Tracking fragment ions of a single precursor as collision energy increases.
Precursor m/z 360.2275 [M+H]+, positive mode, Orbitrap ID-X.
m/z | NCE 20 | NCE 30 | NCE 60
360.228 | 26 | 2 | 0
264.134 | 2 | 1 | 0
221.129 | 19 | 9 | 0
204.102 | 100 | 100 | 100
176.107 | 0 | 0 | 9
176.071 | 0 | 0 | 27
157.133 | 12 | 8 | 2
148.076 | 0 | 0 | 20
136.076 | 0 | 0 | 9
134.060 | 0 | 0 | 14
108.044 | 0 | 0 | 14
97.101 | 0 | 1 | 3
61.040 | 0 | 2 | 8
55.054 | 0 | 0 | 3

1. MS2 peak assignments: 221.129 C12H17N2O2+, 204.102 C12H14NO2+, 176.071 C10H10NO2+, 157.133 C8H17N2O+, 148.076 C9H10NO+, 134.060 C8H8NO+, 108.044 C6H6NO+
2. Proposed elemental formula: C20H29N3O3
3. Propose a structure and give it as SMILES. N1(c2ccc(OCC)cc2)CC(NC(=O)NC2CCCCC2C)CC1=O
